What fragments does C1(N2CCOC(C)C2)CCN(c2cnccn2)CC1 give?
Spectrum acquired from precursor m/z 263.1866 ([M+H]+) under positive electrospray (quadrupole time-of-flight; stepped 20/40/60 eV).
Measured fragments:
big peaks | 108.056 [C5H6N3+], 162.103 [C9H12N3+], 263.187 [C14H23N4O+]
mid-size peaks | 79.030 [C4H3N2+], 81.045 [C4H5N2+], 134.072 [C7H8N3+]
small peaks | 107.061 [C6H7N2+], 120.056 [C6H6N3+]
Ion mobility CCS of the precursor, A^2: 159.2
